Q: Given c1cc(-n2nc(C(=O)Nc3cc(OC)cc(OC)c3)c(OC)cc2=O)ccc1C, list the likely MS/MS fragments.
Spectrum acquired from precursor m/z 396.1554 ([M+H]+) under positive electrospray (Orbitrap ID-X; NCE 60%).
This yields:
65.038; 0.07 / 91.054; 0.66 = C7H7+ / 106.065; 0.03 = C7H8N+ / 108.080; 0.02 = C7H10N+ / 109.064; 0.58 = C7H9O+ / 119.060; 1.00 / 122.036; 0.04 / 125.059; 0.02 = C7H9O2+ / 155.070; 0.04 / 180.065; 0.03 = C9H10NO3+
